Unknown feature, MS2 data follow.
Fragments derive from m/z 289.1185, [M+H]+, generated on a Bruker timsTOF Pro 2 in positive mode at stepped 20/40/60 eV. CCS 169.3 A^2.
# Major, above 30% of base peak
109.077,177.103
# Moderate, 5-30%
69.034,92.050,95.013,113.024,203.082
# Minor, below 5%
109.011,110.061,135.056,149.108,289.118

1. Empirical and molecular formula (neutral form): C15H16N2O4
2. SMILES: c1c(NC(=O)C2CC2)cccc1NC(=O)C1(C(=O)O)CC1
